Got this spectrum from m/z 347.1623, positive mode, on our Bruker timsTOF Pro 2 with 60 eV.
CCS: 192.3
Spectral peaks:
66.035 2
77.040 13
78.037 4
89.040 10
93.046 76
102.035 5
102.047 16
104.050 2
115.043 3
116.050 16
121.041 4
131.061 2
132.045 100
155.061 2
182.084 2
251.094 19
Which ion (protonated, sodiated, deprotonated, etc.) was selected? [M+H]+
Annotate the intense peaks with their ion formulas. 251.094 C14H11N4O+, 93.046 C5H5N2+, 89.040 C7H5+, 77.040 C6H5+
The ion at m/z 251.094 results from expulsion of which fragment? C5H8N2
Which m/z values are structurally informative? 77.040 = phenyl
Assigned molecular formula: C19H18N6O
Proposed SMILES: Cc1cnc(-c2nc(-c3cccc(Cn4nc(C)cc4C)c3)no2)cn1
